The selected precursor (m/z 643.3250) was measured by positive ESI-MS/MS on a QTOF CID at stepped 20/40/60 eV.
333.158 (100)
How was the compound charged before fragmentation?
[2M+Na]+
What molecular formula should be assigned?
C19H22N2O2
Main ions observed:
333.158 C19H22N2NaO2+
